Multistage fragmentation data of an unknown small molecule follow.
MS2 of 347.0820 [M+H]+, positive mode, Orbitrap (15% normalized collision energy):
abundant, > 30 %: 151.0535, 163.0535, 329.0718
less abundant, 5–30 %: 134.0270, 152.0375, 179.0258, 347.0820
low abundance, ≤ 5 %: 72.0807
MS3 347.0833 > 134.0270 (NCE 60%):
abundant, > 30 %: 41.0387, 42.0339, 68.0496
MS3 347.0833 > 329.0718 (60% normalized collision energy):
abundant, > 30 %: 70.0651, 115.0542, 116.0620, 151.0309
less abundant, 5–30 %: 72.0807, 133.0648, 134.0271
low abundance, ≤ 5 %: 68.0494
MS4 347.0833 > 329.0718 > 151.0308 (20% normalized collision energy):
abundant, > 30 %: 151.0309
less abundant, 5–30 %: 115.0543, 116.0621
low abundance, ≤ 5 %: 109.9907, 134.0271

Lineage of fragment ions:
C14H20ClN2O4S+ -(C10H12ClNO2)-> C4H8NO2S+
C14H20ClN2O4S+ -(H2O)-> C14H18ClN2O3S+ -(C5H10N2O3S)-> C9H8Cl+
formula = C14H19ClN2O4S
smiles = O=C(O)C(CNS(=O)(=O)N1CCCC1)Cc1ccc(Cl)cc1
